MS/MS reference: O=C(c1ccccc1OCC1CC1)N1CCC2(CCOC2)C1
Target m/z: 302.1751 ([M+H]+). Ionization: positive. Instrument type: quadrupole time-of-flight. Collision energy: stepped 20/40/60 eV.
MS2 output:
above 30% of base peak: 121.0288 [C7H5O2+] 248.1289 [C14H18NO3+]. 5-30%: 93.0337 [C6H5O+] 110.0969 [C7H12N+] 128.1075 [C7H14NO+] 175.0758 [C11H11O2+] 302.1760 [C18H24NO3+]. below 5%: 133.0284 [C8H5O2+] 147.0807 [C10H11O+].
CCS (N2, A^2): 173.3
